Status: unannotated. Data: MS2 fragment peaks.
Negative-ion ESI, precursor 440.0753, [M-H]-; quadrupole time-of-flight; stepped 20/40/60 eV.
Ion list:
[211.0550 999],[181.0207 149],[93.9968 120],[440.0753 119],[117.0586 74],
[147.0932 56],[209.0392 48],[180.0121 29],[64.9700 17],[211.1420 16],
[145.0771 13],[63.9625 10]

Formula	C21H19N3O4S2
Groups	amide; sulfonamide; benzene ring; thiophene
Smiles	CNS(=O)(=O)c1ccc2c(c1)N(C(=O)c1ccccc1NC(=O)c1cccs1)CC2
